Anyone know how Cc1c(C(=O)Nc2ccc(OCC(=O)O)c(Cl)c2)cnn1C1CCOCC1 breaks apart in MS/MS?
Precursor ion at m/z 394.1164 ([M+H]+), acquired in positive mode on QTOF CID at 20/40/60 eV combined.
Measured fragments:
109.0402 73 C5H5N2O+
156.0218 5 C7H7ClNO+
193.0979 40 C10H13N2O2+
310.0598 12 C13H13ClN3O4+
394.1171 100 C18H21ClN3O5+
